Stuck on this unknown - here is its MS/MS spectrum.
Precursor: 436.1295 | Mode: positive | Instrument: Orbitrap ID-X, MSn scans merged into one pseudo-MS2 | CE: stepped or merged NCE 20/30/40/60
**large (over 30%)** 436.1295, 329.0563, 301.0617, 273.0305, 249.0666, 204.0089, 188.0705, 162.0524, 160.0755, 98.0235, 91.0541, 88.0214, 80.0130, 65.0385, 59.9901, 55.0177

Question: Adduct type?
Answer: [M+H]+
Question: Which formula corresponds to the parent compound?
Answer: C21H20F3N3O2S
Question: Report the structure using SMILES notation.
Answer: CCN1C(=O)C(CC(=O)Nc2cccc(C)c2)SC1=Nc1cccc(C(F)(F)F)c1
